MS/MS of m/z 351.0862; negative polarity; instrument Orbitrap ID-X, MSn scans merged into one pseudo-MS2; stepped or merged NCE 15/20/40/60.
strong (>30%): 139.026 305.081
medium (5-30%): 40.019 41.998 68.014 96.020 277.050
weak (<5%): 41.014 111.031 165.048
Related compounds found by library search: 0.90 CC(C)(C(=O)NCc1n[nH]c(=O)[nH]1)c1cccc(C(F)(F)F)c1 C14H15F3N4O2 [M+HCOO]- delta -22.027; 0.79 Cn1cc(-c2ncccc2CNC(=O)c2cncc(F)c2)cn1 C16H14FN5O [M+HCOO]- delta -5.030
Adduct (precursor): [M+HCOO]-
Monoisotopic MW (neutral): 306.0884
Candidate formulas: C20H15FS (+0.5 ppm), C14H15ClN4O2 (-1.2 ppm), C10H16FN4O4P (-4.3 ppm); 34 CHNOPSFCl formulas within 5 ppm
State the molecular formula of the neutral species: C14H15ClN4O2
Identify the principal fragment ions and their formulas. 305.081 C14H14ClN4O2-; 277.050 C12H10ClN4O2-; 139.026 C4H3N4O2-; 96.020 C3H2N3O-; 41.998 CNO-
What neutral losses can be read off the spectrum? CH2O2 (formic acid from the adduct) to 305.081
Any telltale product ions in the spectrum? 41.998 = cyanate
Rings/DBs: 9
Moieties: amide; benzene ring; aryl chloride
Candidate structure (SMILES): O=C(NCc1n[nH]c(=O)[nH]1)C1(c2cccc(Cl)c2)CCC1
